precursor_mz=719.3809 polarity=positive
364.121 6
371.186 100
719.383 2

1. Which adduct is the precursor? [2M+Na]+
2. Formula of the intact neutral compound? C18H25FN4O2
3. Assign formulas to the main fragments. 371.186 C18H25FN4NaO2+
4. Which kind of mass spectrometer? Bruker timsTOF Pro 2
5. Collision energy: stepped 20/40/60 eV
6. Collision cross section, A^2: 261.8
